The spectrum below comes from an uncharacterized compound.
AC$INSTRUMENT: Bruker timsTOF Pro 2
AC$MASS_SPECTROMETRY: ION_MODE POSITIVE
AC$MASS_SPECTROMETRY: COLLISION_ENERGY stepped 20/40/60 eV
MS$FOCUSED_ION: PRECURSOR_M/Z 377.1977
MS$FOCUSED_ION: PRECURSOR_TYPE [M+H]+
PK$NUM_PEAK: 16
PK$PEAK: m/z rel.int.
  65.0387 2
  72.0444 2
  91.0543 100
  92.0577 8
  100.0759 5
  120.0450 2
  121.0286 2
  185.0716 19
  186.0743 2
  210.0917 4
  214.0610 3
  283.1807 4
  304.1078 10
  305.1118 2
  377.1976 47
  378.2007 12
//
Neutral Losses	C4H11N (diethylamine) to 304.1078
Formula	C22H24N4O2
Name	1-benzyl-N-[4-(diethylcarbamoyl)phenyl]-1H-pyrazole-4-carboxamide
Smiles	CCN(CC)C(=O)c1ccc(NC(=O)c2cnn(Cc3ccccc3)c2)cc1
